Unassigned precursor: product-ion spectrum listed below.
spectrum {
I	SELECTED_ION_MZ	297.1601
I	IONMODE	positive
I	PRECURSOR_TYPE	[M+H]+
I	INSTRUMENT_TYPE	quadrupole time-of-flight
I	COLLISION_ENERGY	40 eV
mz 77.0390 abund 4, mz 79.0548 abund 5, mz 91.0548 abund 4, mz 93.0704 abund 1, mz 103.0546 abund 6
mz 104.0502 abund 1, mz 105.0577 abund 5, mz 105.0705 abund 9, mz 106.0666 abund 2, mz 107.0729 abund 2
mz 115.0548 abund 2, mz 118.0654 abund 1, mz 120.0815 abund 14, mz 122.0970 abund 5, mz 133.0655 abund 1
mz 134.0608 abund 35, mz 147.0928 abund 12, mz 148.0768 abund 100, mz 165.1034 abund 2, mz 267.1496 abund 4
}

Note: [M+H]+ assumed; M = 297.1601 - 1.0073 = 296.1528 Da.
Of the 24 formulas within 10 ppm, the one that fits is C18H20N2O2 (+1.2 ppm, RDBE 10).
Explaining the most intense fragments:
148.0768 C9H10NO+, loss of C9H11NO
147.0928 C9H11N2+, loss of C9H10O2
134.0608 C8H8NO+, loss of C10H13NO
122.0970 C8H12N+, loss of C10H9NO2
120.0815 C8H10N+, loss of C10H11NO2
105.0705 C8H9+, loss of C10H12N2O2
103.0546 C8H7+, loss of C10H14N2O2
Fragment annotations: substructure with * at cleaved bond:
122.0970 *c1ccc(N(C)C)cc1
120.0815 *c1ccc(N(C)C)cc1
Best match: C1OCC1(NC(=O)c1ccc(N(C)C)cc1)c1ccccc1 [C18H20N2O2]
